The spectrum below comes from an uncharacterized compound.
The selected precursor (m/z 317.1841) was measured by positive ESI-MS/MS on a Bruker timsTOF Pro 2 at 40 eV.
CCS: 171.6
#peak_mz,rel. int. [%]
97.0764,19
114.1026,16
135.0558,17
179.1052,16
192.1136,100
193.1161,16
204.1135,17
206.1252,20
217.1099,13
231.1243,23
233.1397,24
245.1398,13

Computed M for [M+H]+: 317.1841 - 1.0073 = 316.1768
10 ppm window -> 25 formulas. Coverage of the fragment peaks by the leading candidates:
C16H23F3N2O +1.8 ppm, 82%
C14H20N8O +2.6 ppm, 88%
C16H26F2N2S -5.2 ppm, 72%
C13H24N4O5 +6.8 ppm, 82%
C11H26F2N4O2S +7.5 ppm, 82%
C14H20N8O was retained as the molecular formula: +2.6 ppm, RDBE 9, best fragment agreement.
Annotated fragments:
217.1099 C11H13N4O+, loss of C3H8N4
135.0558 C7H7N2O+, loss of C7H14N6
In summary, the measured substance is n1nnn(C)c1N1CCC(c2cc(O)nc(N3CCCC3)n2)C1, of composition C14H20N8O.
